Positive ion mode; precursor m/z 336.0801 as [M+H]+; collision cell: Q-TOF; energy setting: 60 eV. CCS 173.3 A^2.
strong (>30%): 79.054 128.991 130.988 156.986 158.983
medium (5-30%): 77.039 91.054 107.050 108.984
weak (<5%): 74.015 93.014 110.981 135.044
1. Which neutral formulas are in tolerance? C11H23Cl2NO4S (+1.0 ppm), C17H15ClFNO3 (+1.1 ppm), C15H17ClF3NS (+1.8 ppm), C21H9N3O2 (+10.0 ppm); 89 CHNOPSFCl formulas within 10 ppm
2. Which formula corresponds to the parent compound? C17H15ClFNO3
3. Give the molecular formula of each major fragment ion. 156.986 C7H3ClFO+; 128.991 C6H3ClF+; 108.984 C6H2Cl+; 107.050 C7H7O+; 91.054 C7H7+; 79.054 C6H7+; 77.039 C6H5+; 74.015 C6H2+
4. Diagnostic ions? 91.054 = benzyl/tropylium, 77.039 = phenyl
5. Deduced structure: CCOC(=O)C(NC(=O)c1cc(Cl)ccc1F)c1ccccc1
6. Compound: ethyl (2R)-2-[(5-chloro-2-fluorophenyl)formamido]-2-phenylacetate
